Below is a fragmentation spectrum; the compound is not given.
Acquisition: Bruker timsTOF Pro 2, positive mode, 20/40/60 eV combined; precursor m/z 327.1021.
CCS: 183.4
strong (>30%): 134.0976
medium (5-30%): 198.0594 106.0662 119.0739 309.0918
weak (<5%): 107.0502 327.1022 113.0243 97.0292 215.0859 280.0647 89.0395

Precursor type [M+H]+; M(neutral) = 327.1021 - 1.0073 = 326.0948 Da.
Elemental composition C14H18N2O5S (+3.6 ppm, RDBE 7), picked from 75 formulas within 10 ppm.
Fragment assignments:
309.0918 C14H17N2O4S+, loss of water (H2O)
198.0594 C9H12NO2S+, loss of C5H7NO3
106.0662 C7H8N+, loss of C7H11NO5S
Fragment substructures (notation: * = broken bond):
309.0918 *C(=O)C1(C(=O)NCc2ccc(S(=O)(=O)NCC)cc2)CC1
198.0594 *Cc1ccc(S(=O)(=O)NCC)cc1
106.0662 *NCc1ccc(*)cc1
Best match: C(=O)(O)C1(C(=O)NCc2ccc(S(=O)(=O)NCC)cc2)CC1 [C14H18N2O5S]
